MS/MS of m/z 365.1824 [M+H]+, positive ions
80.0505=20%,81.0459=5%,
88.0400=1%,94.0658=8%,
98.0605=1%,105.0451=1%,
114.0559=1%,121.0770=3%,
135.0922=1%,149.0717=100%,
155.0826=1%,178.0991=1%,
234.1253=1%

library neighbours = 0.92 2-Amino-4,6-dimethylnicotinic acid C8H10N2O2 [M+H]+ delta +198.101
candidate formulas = C17H24N4O5 (+1.2 ppm), C19H34Cl2S (-1.9 ppm), C14H28ClF3N2O3 (+2.9 ppm), C20H26ClFN2O (+9.2 ppm); 61 CHNOPSFCl formulas within 10 ppm
formula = C17H24N4O5
smiles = CC(=O)N(CC(=O)O)CC1CN(C(=O)c2cc(C3CC3)n(C)n2)CCO1
name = 2-(N-{[4-(5-cyclopropyl-1-methyl-1H-pyrazole-3-carbonyl)morpholin-2-yl]methyl}acetamido)acetic acid
instrument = Bruker timsTOF Pro 2
collision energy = 60 eV
ccs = 180.8
